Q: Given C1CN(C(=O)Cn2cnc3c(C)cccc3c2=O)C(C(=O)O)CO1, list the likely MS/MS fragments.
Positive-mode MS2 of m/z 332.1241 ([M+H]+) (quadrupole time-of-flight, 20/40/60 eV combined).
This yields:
Product m/z	RelativeIntensity	Annotation
86.061	68	C4H8NO+
116.071	25	C5H10NO2+
118.066	22
143.061	40	C9H7N2+
144.052	59
146.061	28
161.072	364	C9H9N2O+
162.070	39
173.072	89	C10H9N2O+
201.067	79	C11H9N2O2+
219.077	213
332.126	1000	C16H18N3O5+
